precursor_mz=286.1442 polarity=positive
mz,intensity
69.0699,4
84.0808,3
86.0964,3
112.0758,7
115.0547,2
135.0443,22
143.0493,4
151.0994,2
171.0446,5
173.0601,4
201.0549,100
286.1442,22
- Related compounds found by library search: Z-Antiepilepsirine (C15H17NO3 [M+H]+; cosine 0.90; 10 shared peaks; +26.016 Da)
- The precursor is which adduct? [M+H]+
- Formula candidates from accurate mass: C10H19N7OS (-0.9 ppm), C10H25ClN3O2P (-1.3 ppm), C17H19NO3 (+1.5 ppm); 13 CHNOPSFCl formulas within 5 ppm
- What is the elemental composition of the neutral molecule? C17H19NO3
- Hallmark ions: 84.0808 = tetrahydropyridinium (piperidine type)
- Detected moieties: amide; benzene ring; piperidine
- Compound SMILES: O=C(C=CC=Cc1ccc2c(c1)OCO2)N1CCCCC1
- Molecule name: piperine
- In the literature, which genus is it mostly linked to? Piper
- Instrument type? Orbitrap ID-X
- Which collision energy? NCE 30
